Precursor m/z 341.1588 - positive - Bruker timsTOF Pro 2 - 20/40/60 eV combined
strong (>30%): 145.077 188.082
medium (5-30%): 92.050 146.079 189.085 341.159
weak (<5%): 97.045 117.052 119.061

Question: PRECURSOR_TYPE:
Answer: [M+H]+
Question: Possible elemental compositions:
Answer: C16H19F3N4O (+1.3 ppm), C16H27F3S2 (+2.6 ppm), C13H28N2O4S2 (+7.3 ppm); 53 CHNOPSFCl formulas within 10 ppm
Question: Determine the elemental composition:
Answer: C16H19F3N4O
Question: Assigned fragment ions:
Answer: 188.082 C10H10N3O+; 145.077 C9H9N2+; 92.050 C6H6N+
Question: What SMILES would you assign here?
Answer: N(C(=O)N1CCCC(C(F)(F)F)C1)C(C)c1nc2ccccc2[nH]1
